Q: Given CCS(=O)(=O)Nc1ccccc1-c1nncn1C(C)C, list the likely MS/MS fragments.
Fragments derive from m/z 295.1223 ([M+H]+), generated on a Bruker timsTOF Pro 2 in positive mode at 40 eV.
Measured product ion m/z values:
(104.050 2.2); (131.061 12.3); (160.075 100.0); (186.103 4.2); (187.099 4.1); (201.114 13.6)
CCS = 162.1
